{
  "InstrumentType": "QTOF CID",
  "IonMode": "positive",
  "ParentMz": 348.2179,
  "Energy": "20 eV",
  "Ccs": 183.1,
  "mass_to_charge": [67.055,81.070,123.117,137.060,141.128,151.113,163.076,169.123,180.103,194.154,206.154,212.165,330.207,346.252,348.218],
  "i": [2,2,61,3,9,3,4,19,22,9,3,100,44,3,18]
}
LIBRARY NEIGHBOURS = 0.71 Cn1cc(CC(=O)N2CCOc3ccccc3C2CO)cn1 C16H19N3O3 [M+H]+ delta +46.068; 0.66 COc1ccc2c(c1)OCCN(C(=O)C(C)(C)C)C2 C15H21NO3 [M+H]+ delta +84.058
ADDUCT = [M+H]+
NEUTRAL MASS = 347.2097
CANDIDATE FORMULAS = C21H25N5 (-1.1 ppm), C20H29NO4 (+2.8 ppm), C15H29F4NO3 (+6.5 ppm); 22 CHNOPSFCl formulas within 10 ppm
FORMULA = C20H29NO4
SMILES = O(C)c1ccc2c(c1)OCCN(C(=O)C(C)(C)C1CCC(O)CC1)C2
